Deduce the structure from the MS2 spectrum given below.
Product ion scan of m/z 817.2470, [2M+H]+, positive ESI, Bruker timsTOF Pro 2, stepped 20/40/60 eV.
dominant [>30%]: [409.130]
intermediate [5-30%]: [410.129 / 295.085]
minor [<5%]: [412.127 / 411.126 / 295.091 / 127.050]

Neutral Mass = 408.1216
Fragments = 127.050 C5H7N2O2+
Formula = C16H20N6O5S
Smiles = O=S(=O)(c1ccc2[nH]c(=O)[nH]c2c1)N1CCN(CC(=O)N2CCNC2=O)CC1
